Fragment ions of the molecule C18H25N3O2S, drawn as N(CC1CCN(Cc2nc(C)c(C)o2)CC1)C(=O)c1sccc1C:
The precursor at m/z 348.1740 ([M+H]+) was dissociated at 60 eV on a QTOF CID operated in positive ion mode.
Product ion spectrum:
>30%	125.0062
5-30%	97.0109, 110.0605, 127.0026
<5%	110.0969
